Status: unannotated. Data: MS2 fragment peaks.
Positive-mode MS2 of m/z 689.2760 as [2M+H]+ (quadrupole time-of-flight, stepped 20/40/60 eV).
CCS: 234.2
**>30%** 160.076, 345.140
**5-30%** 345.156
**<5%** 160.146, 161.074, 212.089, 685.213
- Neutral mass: 344.1336
- Which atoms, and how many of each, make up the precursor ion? C38H37F4N4O4+
- Formula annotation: C19H18F2N2O2
- IHD? 11
- Canonical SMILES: CC(NC(=O)CCc1ccc(F)cc1F)c1ccc2c(c1)CC(=O)N2
